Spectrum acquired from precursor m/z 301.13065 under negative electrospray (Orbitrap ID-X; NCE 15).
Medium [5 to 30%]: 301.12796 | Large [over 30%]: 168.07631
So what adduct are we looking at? [M-H]-
Exact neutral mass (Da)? 302.1379
Calculated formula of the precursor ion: C15H17N4O3-
What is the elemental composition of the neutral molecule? C15H18N4O3
In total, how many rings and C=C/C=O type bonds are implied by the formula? 9
Functional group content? methoxy; benzene ring; pyrimidine
Any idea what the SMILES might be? CCN(N=Cc1ccc(OC)cc1)c1cc(=O)n(C)c(=O)[nH]1
